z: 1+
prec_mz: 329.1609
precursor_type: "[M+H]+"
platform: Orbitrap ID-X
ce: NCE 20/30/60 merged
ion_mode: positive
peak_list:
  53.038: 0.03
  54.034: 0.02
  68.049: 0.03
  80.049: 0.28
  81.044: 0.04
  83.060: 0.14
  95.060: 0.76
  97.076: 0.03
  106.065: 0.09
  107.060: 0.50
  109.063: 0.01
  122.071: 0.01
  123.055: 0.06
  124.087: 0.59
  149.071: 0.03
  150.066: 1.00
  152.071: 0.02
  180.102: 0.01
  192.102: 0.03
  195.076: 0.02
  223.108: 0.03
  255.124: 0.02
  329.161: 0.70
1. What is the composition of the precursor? C17H21N4O3+
2. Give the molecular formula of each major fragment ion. 150.066 C7H8N3O+, 124.087 C6H10N3+, 95.060 C5H7N2+
3. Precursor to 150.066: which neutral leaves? C10H13NO2
4. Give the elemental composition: C17H20N4O3
5. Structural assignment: CCOC(=O)Cc1ccc(NC(=O)N2CCc3nc[nH]c3C2)cc1
6. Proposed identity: ETHYL 2-[4-({1H,4H,5H,6H,7H-IMIDAZO[4,5-C]PYRIDINE-5-CARBONYL}AMINO)PHENYL]ACETATE
